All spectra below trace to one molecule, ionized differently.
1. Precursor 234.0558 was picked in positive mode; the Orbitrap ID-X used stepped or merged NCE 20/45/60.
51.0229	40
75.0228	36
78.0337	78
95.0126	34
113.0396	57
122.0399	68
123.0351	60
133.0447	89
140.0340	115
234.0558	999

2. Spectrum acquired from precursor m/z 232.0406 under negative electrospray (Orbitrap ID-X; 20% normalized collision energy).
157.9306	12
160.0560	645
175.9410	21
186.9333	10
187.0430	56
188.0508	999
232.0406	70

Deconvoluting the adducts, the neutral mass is 233.0485 from 234.0558 as [M+H]+, 233.0479 from 232.0406 as [M-H]-.
- What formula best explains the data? C12H8FNO3
- Annotated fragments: from the [M-H]- precursor, 188.0508 C11H7FNO-; 187.0430 C11H6FNO-; 160.0560 C10H7FN-
- Structure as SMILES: c1cc(F)ccc1-n1cc(C(=O)O)ccc1=O
